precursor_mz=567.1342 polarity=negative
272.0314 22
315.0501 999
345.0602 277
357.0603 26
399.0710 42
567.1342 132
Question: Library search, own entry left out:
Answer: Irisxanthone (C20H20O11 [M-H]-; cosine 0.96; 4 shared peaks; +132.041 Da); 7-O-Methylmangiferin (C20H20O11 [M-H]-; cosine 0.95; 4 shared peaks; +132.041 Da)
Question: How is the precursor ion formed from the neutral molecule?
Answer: [M-H]-
Question: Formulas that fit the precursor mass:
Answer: C17H24Cl2F6N10O (-0.2 ppm), C25H28O15 (-2.4 ppm), C21H24F4N4O10 (-2.4 ppm), C23H26F5N2O7P (+3.0 ppm), C24H28F4O9S (+4.3 ppm); 398 CHNOPSFCl formulas within 5 ppm
Question: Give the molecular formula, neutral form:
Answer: C25H28O15
Question: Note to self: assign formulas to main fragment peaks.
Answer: 399.0710 C20H15O9-; 345.0602 C17H13O8-; 315.0501 C16H11O7-
Question: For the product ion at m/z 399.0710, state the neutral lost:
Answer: C5H12O6
Question: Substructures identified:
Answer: phenol; alcohol; methoxy; benzene ring
Question: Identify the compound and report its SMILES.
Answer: COc1cc2c(=O)c3c(O)c(C4OC(COC5OCC(O)(CO)C5O)C(O)C(O)C4O)c(O)cc3oc2cc1O
Question: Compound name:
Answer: Polygalaxanthone III
Question: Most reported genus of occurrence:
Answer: Polygala
Question: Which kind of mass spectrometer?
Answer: Orbitrap ID-X
Question: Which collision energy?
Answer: 30% (normalized)
